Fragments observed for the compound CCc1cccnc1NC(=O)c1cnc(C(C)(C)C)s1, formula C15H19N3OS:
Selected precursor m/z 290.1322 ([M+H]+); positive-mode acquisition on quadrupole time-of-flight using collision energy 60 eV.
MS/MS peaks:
peak_mz	norm. int.	annotation
77.039	23	C6H5+
78.034	29	C5H4N+
79.054	9
80.049	5	C5H6N+
83.990	100	C3H2NS+
86.006	5	C3H4NS+
104.050	3	C7H6N+
106.066	34	C7H8N+
112.022	2
127.046	2	C6H9NS+
140.054	12	C7H10NS+
